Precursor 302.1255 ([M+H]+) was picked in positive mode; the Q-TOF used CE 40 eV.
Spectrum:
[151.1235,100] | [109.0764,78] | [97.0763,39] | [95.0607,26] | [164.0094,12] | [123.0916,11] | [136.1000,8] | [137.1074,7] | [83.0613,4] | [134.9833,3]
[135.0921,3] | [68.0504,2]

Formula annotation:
C12H17F2N5S
What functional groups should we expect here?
pyrazole
Compound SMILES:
Cn1cc(CNc2nnc(C(F)F)s2)c(C(C)(C)C)n1
